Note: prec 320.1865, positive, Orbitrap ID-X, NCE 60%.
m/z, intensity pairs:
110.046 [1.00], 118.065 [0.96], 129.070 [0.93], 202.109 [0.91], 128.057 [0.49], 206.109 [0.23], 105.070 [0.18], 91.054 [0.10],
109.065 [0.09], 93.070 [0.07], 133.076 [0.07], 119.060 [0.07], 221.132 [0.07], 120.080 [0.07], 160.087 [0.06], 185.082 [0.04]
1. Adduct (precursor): [M+H]+
2. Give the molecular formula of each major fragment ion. 206.109 C16H14+; 202.109 C10H12N5+; 129.070 C10H9+; 118.065 C8H8N+; 110.046 C3H4N5+
3. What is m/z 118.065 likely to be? C8H8N+
4. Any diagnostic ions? 91.054 = benzyl/tropylium
5. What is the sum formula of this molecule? C19H21N5
6. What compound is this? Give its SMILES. Cc1ccc(C2CC(c3cccc(C)c3)n3nc(N)nc3N2)cc1
